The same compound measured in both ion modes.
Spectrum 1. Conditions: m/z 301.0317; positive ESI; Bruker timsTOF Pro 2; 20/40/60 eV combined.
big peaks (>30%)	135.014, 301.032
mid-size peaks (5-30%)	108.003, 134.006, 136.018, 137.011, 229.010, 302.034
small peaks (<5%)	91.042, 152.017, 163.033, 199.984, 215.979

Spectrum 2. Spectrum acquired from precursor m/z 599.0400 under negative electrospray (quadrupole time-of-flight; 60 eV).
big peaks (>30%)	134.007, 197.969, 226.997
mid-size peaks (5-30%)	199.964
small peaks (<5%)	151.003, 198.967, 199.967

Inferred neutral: 300.0244 from 301.0317 as [M+H]+; 300.0236 from 599.0400 as [2M-H]-
1. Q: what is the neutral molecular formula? C11H12N2O4S2
2. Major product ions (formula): from the [2M-H]- precursor, 197.969 C7H4NO2S2-, 134.007 C7H4NS-
3. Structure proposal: CC(C(=O)O)N(C)S(=O)(=O)c1ccc2ncsc2c1
4. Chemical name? 2-(N-methyl-1,3-benzothiazole-6-sulfonamido)propanoic acid
